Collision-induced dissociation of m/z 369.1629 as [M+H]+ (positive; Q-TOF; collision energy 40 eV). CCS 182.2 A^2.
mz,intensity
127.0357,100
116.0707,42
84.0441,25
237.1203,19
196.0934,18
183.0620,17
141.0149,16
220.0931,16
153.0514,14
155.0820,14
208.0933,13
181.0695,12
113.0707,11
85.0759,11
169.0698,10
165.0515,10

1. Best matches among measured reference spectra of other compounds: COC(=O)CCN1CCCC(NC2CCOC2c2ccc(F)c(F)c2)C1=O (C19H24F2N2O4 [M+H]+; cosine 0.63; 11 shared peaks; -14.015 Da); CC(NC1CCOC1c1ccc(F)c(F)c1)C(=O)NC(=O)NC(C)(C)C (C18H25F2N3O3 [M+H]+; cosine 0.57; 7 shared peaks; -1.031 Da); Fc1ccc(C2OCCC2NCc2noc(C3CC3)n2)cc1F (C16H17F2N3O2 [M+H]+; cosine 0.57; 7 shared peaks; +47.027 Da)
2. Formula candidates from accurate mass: C11H22F2N8O2S (+0.5 ppm), C18H22F2N2O4 (+2.3 ppm), C16H24F4N2OS (+2.9 ppm), C18H23ClF2N4 (-6.3 ppm); 80 CHNOPSFCl formulas within 10 ppm
3. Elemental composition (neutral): C18H22F2N2O4
4. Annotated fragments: 127.0357 C7H5F2+; 116.0707 C5H10NO2+; 84.0441 C4H6NO+
5. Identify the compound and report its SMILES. N1(CCC(=O)OC)CCC(NC2CCOC2c2ccc(F)c(F)c2)C1=O
